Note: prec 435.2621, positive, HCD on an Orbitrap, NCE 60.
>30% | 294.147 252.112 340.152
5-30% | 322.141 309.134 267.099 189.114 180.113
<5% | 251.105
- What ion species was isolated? [M+H]+
- Give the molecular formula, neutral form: C23H30N8O
- Which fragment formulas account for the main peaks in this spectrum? 322.141 C16H16N7O+; 309.134 C15H15N7O+; 294.147 C15H16N7+; 189.114 C10H13N4+
- Class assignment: Piperazines
- Structure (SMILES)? CN(C)C(=O)c1cc2cnc(Nc3ccc(N4CCNCC4)cn3)nc2n1C1CCCC1
- Name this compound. Ribociclib
